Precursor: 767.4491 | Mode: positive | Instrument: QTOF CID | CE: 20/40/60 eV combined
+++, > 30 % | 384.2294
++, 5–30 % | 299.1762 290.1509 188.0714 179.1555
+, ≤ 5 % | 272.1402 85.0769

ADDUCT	[2M+H]+
FORMULA	C22H29N3O3
SMILES	CC(=O)N1CCN(C(=O)c2ccc3c(c2)NC(=O)C3(C)C)CC12CCCCC2
